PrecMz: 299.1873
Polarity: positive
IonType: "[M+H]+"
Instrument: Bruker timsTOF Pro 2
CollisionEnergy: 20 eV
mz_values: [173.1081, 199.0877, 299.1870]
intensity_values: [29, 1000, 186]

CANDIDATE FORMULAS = C9H24ClFN8 (+1.3 ppm), C17H22N4O (+2.2 ppm), C16H27ClN2O (-3.9 ppm), C11H24F2N4O3 (-5.4 ppm), C14H28F2O2S (+7.4 ppm); 17 CHNOPSFCl formulas within 10 ppm
FORMULA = C17H22N4O
PRECURSOR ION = C17H23N4O+
FRAGMENTS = 199.0877 C12H11N2O+
SMILES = Cc1ccccc1-n1ncc(C(=O)N2CCC(CN)C2)c1C
NAME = 1-{1-[5-methyl-1-(2-methylphenyl)-1H-pyrazole-4-carbonyl]pyrrolidin-3-yl}methanamine
